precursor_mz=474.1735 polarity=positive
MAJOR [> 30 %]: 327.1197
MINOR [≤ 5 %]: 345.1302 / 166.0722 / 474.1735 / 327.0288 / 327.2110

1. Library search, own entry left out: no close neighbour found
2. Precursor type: [M+H]+
3. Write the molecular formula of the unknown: C20H23N7O7
4. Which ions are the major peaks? 345.1302 C15H17N6O4+; 327.1197 C15H15N6O3+
5. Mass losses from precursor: C5H7NO3 (pyroglutamic acid) to 345.1302
6. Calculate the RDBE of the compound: 13
7. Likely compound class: Pterins and derivatives
8. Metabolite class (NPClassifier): Alkaloids / Pseudoalkaloids
9. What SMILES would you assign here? Nc1nc(=O)c2c([nH]1)NCC(CNc1ccc(C(=O)NC(CCC(=O)O)C(=O)O)cc1)N2C=O
10. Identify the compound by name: Calcium levofolinate
11. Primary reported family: Hominidae
12. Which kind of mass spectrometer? Orbitrap ID-X
13. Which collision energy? NCE 20
